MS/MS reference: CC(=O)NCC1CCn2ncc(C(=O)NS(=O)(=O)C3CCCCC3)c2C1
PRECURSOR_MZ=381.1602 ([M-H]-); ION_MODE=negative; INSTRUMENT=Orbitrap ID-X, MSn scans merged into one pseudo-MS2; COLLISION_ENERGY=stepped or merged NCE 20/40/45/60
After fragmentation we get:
s (over 30%) at m/z 381.1603, 162.0592, 79.9810, 78.9733, 63.9624, 61.9705.
m (5 to 30%) at m/z 235.1192, 176.0828, 133.0772, 105.0335, 41.9983.
w (up to 5%) at m/z 175.0988, 158.0725, 131.0617, 80.0381, 65.0145.
